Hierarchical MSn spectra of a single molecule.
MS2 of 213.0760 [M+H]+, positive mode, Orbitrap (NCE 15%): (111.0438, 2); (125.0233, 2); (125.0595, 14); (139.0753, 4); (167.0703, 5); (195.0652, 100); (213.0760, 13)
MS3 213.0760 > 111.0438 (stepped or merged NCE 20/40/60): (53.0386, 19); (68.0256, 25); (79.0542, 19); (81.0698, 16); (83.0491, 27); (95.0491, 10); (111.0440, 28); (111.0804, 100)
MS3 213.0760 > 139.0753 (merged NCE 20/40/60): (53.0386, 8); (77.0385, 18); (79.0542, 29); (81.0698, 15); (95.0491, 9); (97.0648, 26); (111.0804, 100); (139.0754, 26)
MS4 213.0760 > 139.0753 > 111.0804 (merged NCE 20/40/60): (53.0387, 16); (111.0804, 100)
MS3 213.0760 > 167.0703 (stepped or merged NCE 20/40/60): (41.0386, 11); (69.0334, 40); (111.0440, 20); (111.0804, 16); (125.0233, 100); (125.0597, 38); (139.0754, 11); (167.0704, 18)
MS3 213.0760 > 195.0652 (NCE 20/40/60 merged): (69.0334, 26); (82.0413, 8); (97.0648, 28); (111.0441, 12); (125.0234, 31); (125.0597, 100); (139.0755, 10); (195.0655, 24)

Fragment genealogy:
C10H13O5+ -(C4H6O3)-> C6H7O2+
C10H13O5+ -(C2H2O3)-> C8H11O2+ -(CO)-> C7H11O+
C10H13O5+ -(CH2O2)-> C9H11O3+
C10H13O5+ -(H2O)-> C10H11O4+
Formula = C10H12O5
Class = Pyranones and derivatives
Smiles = COc1cc(C(C)CC(=O)O)oc(=O)c1
